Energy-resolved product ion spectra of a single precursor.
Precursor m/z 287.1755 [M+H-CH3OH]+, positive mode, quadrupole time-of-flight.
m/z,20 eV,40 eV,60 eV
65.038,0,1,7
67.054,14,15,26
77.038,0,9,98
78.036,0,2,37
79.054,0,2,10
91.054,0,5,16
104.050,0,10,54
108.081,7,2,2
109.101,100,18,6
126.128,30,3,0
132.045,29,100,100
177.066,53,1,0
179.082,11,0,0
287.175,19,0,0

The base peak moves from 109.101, C8H13+, at the lowest energy to 132.045, C8H6NO+, at the highest.
{"fragments": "179.082 C9H11N2O2+, 177.066 C9H9N2O2+, 132.045 C8H6NO+, 126.128 C8H16N+, 109.101 C8H13+, 104.050 C7H6N+, 91.054 C7H7+, 77.038 C6H5+", "formula": "C18H26N2O3", "smiles": "CCC1CCCC(NC(=O)C(=O)Nc2cccc(COC)c2)C1"}
